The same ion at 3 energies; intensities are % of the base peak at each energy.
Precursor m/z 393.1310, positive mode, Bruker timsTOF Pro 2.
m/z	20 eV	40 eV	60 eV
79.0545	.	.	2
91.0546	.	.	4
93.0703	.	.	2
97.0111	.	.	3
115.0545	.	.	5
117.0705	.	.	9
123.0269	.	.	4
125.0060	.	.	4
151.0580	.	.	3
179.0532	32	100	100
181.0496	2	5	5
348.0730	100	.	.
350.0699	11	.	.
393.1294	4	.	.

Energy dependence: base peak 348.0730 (C17H18NO3S2+) at low CE -> 179.0532 (C10H11OS+) at high CE.
1. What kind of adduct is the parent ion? [M+H]+
2. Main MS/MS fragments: 348.0730 C17H18NO3S2+; 179.0532 C10H11OS+
3. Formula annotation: C19H24N2O3S2
4. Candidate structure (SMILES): CN(C)S(=O)(=O)c1ccccc1CNC(=O)c1cc2c(s1)CCCCC2
